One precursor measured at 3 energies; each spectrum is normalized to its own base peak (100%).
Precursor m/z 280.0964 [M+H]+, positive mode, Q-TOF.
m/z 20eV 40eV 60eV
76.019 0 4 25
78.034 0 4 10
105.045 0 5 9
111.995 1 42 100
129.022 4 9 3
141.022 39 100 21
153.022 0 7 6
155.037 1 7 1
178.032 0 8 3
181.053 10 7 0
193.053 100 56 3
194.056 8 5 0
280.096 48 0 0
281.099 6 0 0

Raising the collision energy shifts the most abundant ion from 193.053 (C10H10ClN2+) to 111.995 (C5H3ClN+).
Major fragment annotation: 193.053 C10H10ClN2+, 141.022 C6H6ClN2+, 111.995 C5H3ClN+, 76.019 C5H2N+. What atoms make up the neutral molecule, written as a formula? C12H14ClN5O. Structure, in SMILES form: OC1(Cn2ccnn2)CCN(c2ncccc2Cl)C1.
